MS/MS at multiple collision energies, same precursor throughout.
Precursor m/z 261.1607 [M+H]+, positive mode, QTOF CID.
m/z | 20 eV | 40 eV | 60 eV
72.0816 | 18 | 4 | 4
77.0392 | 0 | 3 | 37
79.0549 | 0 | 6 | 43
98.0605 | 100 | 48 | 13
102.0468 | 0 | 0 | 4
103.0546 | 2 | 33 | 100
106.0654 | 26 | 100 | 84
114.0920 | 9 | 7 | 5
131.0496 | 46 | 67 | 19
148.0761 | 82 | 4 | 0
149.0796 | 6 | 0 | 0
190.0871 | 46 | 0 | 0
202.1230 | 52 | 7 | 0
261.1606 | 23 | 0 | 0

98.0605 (C5H8NO+) dominates at low energy and 103.0546 (C8H7+) at high energy.
- Which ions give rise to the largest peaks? 202.1230 C13H16NO+, 190.0871 C11H12NO2+, 148.0761 C9H10NO+, 131.0496 C9H7O+, 106.0654 C7H8N+, 103.0546 C8H7+, 98.0605 C5H8NO+, 79.0549 C6H7+
- Chemical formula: C15H20N2O2
- Inferred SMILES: CC(=O)NC(CC(=O)N1CCCC1)c1ccccc1
